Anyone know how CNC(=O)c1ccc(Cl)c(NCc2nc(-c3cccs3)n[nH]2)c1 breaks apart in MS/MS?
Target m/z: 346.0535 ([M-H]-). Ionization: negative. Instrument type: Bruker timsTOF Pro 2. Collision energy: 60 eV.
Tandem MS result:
90.0352,100 [C6H4N-] 126.0113,6 [C6H5ClN-] 147.0569,7 [C8H7N2O-] 150.0137,5 [C6H4N3S-] 183.0328,7 [C8H8ClN2O-]
CCS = 188.1
